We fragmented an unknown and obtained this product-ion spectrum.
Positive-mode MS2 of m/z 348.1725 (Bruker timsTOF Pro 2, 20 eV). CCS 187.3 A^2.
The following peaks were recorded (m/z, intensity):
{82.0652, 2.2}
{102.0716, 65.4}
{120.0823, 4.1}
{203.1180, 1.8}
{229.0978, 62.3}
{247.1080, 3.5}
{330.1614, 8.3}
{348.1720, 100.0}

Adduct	[M+H]+
Precursor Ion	C18H23FN3O3+
Fragments	330.1614 C18H21FN3O2+; 120.0823 C5H11FNO+; 102.0716 C5H9FN+
Formula	C18H22FN3O3
Rdbe	9
Groups	amide, phenol, alcohol, benzene ring, pyrrolidine, pyrazole
Smiles	CC(C)c1cccc(-n2cc(O)c(C(=O)N3CC(F)CC3CO)n2)c1
